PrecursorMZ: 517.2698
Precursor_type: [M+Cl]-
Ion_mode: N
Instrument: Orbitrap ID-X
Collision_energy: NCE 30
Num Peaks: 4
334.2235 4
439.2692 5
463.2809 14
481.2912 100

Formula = C26H38N6O3
Groups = amide; guanidine; benzene ring
Smiles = NC(=O)C(Cc1ccccc1)NC(=O)C(CCCN=C(N)N)NC(=O)C12CC3CC(CC(C3)C1)C2
